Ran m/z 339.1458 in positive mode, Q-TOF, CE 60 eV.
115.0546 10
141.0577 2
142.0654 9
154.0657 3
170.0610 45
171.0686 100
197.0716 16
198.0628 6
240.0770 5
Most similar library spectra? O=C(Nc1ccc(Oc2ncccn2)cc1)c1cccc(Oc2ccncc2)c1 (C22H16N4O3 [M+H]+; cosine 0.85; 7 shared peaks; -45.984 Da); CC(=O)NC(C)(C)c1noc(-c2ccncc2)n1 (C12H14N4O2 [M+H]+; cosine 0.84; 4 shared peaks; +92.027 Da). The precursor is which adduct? [M+H]+. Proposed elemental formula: C18H18N4O3. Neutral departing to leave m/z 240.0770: C5H9NO. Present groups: amide, benzene ring, pyridine. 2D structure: CC(=O)NC(C)(C)c1noc(-c2cccc(Oc3ccncc3)c2)n1.
